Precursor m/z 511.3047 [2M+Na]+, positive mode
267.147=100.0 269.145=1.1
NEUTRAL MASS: 244.1576
FORMULA: C15H20N2O
FRAGMENTS: 267.147 C15H20N2NaO+
INSTRUMENT: Bruker timsTOF Pro 2
COLLISION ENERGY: 20/40/60 eV combined
CCS: 238.6
